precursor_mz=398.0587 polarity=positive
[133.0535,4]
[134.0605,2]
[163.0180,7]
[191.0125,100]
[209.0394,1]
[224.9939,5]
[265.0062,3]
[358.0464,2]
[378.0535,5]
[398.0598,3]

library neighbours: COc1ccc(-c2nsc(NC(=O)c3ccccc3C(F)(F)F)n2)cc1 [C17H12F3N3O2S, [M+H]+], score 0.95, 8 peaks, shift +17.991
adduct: [M+H]+
formula: C17H11F4N3O2S
groups: amide; methoxy; benzene ring; trifluoromethyl; aryl fluoride
smiles: COc1ccc(-c2nsc(NC(=O)c3ccc(F)cc3C(F)(F)F)n2)cc1
instrument: Bruker timsTOF Pro 2
collision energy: 40 eV
ccs: 184.6
